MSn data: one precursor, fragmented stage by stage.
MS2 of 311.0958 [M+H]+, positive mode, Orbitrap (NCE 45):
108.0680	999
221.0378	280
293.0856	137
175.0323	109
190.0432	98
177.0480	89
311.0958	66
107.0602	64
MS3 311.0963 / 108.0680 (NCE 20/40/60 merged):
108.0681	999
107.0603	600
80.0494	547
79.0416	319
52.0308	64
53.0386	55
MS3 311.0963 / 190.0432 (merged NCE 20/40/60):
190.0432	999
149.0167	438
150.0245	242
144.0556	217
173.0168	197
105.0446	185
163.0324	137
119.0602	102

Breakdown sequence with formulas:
C16H15N4OS+, minus C10H7N2OS gives C6H8N2+
C16H15N4OS+, minus C7H7NO gives C9H8N3S+
FORMULA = C16H14N4OS
SMILES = O=C(NCc1ccncc1)c1csc(Nc2ccccc2)n1
